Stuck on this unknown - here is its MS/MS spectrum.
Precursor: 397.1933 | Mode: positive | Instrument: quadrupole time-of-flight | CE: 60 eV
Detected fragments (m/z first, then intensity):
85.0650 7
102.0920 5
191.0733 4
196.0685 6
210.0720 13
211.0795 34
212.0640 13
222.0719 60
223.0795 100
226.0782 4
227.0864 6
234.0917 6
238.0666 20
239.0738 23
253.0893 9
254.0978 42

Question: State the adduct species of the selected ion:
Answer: [M+H]+
Question: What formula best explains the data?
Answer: C23H25FN2O3
Question: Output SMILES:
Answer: COc1ccc(-c2[nH]c3ccc(F)cc3c2CCC(=O)NCC2CCCO2)cc1
